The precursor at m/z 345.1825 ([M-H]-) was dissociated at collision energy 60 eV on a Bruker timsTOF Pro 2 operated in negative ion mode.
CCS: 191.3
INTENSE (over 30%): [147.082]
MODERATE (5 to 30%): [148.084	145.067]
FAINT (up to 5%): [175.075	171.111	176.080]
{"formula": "C19H26N2O4", "groups": "carboxylic acid; amide; tertiary amine; benzene ring; piperidine", "smiles": "Cc1cc2c(cc1C)C(C(=O)N1CCC(N(C)CC(=O)O)CC1)CO2"}
